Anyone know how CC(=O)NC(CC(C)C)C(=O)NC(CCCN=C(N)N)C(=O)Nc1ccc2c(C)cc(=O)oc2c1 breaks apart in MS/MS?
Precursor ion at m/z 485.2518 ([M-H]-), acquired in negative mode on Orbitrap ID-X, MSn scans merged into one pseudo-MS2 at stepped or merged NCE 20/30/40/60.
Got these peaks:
mz,intensity,formula
41.998,8,CNO-
90.035,5,
113.072,8,C5H9N2O-
118.066,8,C8H8N-
132.046,21,C8H6NO-
136.052,10,C6H6N3O-
146.061,6,C9H8NO-
174.056,100,C10H8NO2-
226.156,28,C11H20N3O2-
251.151,5,C12H19N4O2-
268.166,38,C13H22N3O3-
485.250,25,C24H33N6O5-
